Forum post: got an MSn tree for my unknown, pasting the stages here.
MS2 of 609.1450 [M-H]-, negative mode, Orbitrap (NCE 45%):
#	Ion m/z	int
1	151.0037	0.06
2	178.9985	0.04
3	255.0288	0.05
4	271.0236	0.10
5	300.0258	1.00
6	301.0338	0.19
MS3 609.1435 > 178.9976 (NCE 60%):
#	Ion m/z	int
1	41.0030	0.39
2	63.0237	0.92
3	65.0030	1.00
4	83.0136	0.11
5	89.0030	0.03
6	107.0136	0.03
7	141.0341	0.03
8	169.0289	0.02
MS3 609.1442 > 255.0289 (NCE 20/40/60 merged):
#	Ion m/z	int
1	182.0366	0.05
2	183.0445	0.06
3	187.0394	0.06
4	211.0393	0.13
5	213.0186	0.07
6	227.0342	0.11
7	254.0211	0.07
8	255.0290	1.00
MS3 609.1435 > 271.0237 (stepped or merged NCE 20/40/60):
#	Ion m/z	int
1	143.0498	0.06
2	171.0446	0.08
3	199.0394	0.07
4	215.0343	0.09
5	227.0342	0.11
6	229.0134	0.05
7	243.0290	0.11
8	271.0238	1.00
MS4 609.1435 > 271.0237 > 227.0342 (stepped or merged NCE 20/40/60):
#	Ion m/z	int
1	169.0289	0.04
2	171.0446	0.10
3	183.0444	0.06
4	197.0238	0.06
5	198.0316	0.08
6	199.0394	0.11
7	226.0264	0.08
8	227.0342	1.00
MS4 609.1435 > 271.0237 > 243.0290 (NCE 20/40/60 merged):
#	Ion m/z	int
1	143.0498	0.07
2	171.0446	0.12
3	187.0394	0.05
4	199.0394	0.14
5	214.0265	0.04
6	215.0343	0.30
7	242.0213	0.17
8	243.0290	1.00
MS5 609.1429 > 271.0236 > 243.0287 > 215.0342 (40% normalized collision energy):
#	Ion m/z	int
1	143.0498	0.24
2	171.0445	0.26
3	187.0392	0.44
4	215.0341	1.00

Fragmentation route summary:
C27H29O16- -(C13H22O11)-> C14H7O5-
C27H29O16- -(C13H22O10)-> C14H7O6- -(CO2)-> C13H7O4-
C27H29O16- -(C13H22O10)-> C14H7O6- -(CO)-> C13H7O5- -(CO)-> C12H7O4-
1. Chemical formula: C27H30O16
2. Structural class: Flavonoids / Flavonoid glycosides
3. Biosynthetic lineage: Shikimates and Phenylpropanoids / Flavonoids / Flavonols
4. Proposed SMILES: CC1OC(OCC2OC(Oc3c(-c4ccc(O)c(O)c4)oc4cc(O)cc(O)c4c3=O)C(O)C(O)C2O)C(O)C(O)C1O
